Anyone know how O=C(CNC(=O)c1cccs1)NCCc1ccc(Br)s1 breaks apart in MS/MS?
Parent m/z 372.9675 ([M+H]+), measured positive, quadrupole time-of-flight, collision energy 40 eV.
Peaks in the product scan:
188.9372 <149>, 140.0166 <68>, 110.9904 <999>, 110.0185 <44>
